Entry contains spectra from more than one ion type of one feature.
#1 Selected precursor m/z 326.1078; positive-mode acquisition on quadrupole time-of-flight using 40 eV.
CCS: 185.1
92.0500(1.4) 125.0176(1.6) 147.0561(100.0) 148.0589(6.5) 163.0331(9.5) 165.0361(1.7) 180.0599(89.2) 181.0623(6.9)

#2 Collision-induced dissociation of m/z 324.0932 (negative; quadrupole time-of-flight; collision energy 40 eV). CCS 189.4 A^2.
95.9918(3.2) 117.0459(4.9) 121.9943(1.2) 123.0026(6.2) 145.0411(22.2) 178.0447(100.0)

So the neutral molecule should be 325.1005 from 326.1078 as [M+H]+, 325.1005 from 324.0932 as [M-H]-.
FORMULA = C16H15N5OS
FRAGMENTS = from the [M+H]+ precursor, 180.0599 C8H10N3S+; 163.0331 C8H7N2S+; 147.0561 C8H7N2O+
SMILES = CCc1nc(NCc2ccc3[nH]c(=O)[nH]c3c2)c2ccsc2n1
